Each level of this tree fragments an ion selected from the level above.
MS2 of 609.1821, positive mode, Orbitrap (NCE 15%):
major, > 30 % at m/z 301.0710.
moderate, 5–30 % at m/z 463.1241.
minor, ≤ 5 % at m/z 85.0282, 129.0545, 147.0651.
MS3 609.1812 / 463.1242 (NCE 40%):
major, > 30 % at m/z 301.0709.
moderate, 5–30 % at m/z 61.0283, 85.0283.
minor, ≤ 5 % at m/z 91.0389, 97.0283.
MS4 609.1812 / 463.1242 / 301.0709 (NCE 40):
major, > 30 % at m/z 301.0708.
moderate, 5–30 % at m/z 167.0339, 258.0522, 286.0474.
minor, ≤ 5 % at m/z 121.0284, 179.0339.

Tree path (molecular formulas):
C28H33O15+, minus C6H10O4 gives C22H23O11+, minus C6H10O5 gives C16H13O6+
Which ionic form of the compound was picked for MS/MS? [M+H]+. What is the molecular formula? C28H32O15. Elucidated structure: COc1ccc(-c2oc3cc(OC4OC(C)C(O)C(O)C4O)cc(O)c3c(=O)c2OC2OC(CO)C(O)C(O)C2O)cc1.
